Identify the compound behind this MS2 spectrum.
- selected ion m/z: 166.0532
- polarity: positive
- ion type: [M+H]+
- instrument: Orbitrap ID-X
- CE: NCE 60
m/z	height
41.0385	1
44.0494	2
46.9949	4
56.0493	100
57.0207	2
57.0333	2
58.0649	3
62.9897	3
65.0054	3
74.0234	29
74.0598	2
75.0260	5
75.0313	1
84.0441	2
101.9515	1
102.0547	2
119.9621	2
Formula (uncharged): C5H11NO3S
Canonical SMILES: O=C(O)C(N)CC[S+](C)[O-]
Which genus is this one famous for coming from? Bombyx
